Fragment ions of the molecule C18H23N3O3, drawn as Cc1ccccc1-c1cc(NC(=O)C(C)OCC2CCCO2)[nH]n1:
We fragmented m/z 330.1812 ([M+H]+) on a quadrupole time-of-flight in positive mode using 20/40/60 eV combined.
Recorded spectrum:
# STRONG
85.065	174.103	200.119	330.182
# MEDIUM
67.055	91.055	129.091	130.066	132.079	157.077	210.103	228.114
CCS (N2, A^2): 183.0
